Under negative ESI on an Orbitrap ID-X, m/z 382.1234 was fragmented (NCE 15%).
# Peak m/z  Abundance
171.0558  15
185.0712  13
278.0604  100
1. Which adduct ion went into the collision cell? [M-H]-
2. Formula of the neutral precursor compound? C20H21N3O3S
3. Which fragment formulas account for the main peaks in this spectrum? 278.0604 C12H12N3O3S-; 185.0712 C11H9N2O-; 171.0558 C10H7N2O-
4. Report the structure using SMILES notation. O=c1ccc(-c2ccccc2)nn1CCNS(=O)(=O)CCc1ccccc1
